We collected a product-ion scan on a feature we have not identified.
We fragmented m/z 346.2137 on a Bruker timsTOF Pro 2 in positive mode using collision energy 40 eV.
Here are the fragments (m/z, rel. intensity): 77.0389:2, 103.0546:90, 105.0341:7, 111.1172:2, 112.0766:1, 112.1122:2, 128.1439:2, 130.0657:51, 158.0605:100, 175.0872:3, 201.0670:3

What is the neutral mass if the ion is [M+H]+? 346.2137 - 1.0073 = 345.2064 Da.
formula_candidates=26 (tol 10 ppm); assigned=C19H27N3O3; error=+3.4 ppm; rdbe=8
MS2 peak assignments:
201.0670 C11H9N2O2+, loss of C8H19NO
175.0872 C10H11N2O+, loss of C9H17NO2
158.0605 C10H8NO+, loss of C9H20N2O2
130.0657 C9H8N+, loss of C10H20N2O3
For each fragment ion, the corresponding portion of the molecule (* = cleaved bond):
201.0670 *C(=O)NCc1coc(-c2ccccc2)n1
175.0872 *NCc1coc(-c2ccccc2)n1
158.0605 *Cc1coc(-c2ccccc2)n1
In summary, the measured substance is N(CC(C)(C)C(O)C(C)C)C(=O)NCc1coc(-c2ccccc2)n1, of composition C19H27N3O3.
